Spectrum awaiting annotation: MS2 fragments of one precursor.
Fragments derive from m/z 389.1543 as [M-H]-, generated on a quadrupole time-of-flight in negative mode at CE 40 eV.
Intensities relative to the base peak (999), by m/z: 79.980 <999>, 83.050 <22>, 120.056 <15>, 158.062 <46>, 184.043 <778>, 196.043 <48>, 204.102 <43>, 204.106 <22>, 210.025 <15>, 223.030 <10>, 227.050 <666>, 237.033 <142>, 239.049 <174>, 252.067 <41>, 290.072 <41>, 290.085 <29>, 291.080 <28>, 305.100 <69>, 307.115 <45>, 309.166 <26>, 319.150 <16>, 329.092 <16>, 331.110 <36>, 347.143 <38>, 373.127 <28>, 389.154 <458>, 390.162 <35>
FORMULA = C20H26N2O4S
SMILES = Cc1ccc(C2CCCCCN2C(=O)c2cc(S(N)(=O)=O)cc(C)c2C)o1
